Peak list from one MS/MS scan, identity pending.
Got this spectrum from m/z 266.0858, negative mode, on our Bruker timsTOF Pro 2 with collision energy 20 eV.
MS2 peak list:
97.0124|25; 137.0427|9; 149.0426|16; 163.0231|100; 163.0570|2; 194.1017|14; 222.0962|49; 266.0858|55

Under [M-H]-, neutral M equals 266.0858 + 1.0073 = 267.0931 Da.
Entry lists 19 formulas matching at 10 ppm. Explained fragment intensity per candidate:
C11H11F2N5O -0.3 ppm, 48%
C13H17NO3S +0.6 ppm, 99%
C8H18ClN5OS +3.8 ppm, 62%
C7H18N5O2PS +4.5 ppm, 92%
C8H12F3N5O2 -4.6 ppm, 82%
Only C13H17NO3S explains m/z 194.1017, assigning it to C11H16NS-; C7H18N5O2PS does not.
Fragment-based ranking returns C13H17NO3S; error = +0.6 ppm, RDBE = 6.
Annotated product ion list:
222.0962 C12H16NOS-, loss of carbon dioxide (CO2)
194.1017 C11H16NS-, loss of C2O3
163.0231 C9H7OS-, loss of C4H9NO2
149.0426 C9H9S-, loss of C4H7NO3
97.0124 C5H5S-, loss of C8H11NO3
These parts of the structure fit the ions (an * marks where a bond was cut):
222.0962 *CN(CC)C(=O)C1CC1c1sccc1C
163.0231 *C(=O)C1CC1c1sccc1C
97.0124 *c1sccc1C
The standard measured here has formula C13H17NO3S and structure OC(=O)CN(CC)C(=O)C1CC1c1sccc1C.
